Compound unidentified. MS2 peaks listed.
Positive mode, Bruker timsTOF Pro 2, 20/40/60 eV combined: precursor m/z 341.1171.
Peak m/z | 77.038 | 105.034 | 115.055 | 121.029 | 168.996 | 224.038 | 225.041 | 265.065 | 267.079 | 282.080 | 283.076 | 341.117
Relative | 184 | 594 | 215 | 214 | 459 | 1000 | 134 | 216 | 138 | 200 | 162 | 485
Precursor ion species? [M+H]+
Monoisotopic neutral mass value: 340.1093
Composition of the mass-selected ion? C15H21N2O5S+
Loss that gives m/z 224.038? C5H11NO2
Which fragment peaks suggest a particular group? 105.034 = benzoyl, 77.038 = phenyl
From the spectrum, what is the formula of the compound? C15H20N2O5S
Which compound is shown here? N-[(1,3-dioxan-2-yl)methyl]-3-[(prop-2-en-1-yl)sulfamoyl]benzamide
Resolved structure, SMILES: C=CCNS(=O)(=O)c1cccc(C(=O)NCC2OCCCO2)c1
